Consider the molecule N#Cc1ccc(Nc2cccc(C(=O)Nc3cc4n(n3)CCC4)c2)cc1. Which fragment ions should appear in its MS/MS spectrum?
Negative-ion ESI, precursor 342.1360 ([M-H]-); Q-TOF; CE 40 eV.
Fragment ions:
STRONG, >30%	342.137 [C20H16N5O-],193.077 [C13H9N2-],117.047 [C7H5N2-]
MEDIUM, 5-30%	246.067,192.069 [C13H8N2-],191.061 [C13H7N2-],148.051 [C7H6N3O-]
WEAK, <5%	340.118,218.070 [C14H8N3-]
Collision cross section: 195.2
